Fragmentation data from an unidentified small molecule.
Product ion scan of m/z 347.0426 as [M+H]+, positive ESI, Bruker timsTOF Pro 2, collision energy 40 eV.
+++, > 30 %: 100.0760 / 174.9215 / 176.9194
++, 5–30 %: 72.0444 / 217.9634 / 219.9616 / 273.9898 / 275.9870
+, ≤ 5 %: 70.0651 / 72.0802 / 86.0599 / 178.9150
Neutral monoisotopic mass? 346.0351. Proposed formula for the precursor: C13H20BrN2O2S+. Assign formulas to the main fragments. 273.9898 C10H13BrNOS+, 217.9634 C7H9BrNS+, 174.9215 C5H4BrS+, 100.0760 C5H10NO+, 72.0444 C3H6NO+. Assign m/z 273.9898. C10H13BrNOS+. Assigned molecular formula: C13H19BrN2O2S. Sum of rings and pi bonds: 5. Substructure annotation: amide; tertiary amine; thiophene; aryl bromide. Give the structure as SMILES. C(C(=O)N1CCCOCC1)(c1cc(Br)cs1)N(C)C.
